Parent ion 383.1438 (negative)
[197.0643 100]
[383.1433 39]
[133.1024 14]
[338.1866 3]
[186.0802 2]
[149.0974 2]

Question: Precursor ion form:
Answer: [M-H]-
Question: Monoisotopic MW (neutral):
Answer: 384.1508
Question: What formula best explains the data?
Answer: C21H24N2O3S
Question: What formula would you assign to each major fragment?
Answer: 197.0643 C10H13O2S-, 133.1024 C10H13-
Question: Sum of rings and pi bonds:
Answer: 11
Question: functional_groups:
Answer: aniline nitrogen; sulfonamide; benzene ring; pyridine
Question: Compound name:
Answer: N-(2-ethyl-4-oxo-1,4-dihydroquinolin-6-yl)-4-(2-methylpropyl)benzene-1-sulfonamide
Question: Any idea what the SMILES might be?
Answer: CCc1cc(=O)c2cc(NS(=O)(=O)c3ccc(CC(C)C)cc3)ccc2[nH]1
Question: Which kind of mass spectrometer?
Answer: Bruker timsTOF Pro 2
Question: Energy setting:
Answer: stepped 20/40/60 eV
Question: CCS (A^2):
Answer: 186.8
